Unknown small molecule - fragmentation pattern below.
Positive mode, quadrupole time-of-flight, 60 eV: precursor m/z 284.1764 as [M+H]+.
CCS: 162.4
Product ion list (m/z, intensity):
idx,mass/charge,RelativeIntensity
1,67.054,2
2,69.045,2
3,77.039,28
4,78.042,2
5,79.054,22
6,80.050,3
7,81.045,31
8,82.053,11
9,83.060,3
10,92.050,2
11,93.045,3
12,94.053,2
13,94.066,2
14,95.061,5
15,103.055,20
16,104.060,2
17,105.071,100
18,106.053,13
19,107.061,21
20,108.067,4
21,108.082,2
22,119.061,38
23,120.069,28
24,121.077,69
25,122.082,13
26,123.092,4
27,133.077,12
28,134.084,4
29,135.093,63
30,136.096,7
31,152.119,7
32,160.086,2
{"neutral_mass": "283.1685", "precursor_ion": "C17H22N3O+", "fragments": "135.093 C8H11N2+; 121.077 C7H9N2+; 120.069 C7H8N2+; 119.061 C7H7N2+; 105.071 C8H9+; 81.045 C4H5N2+; 79.054 C6H7+; 77.039 C6H5+", "diagnostic_ions": "77.039 = phenyl", "formula": "C17H21N3O", "rdbe": "9", "groups": "amide; benzene ring; imidazole", "smiles": "Cc1ccccc1CC(=O)NCC1CCn2ccnc2C1"}
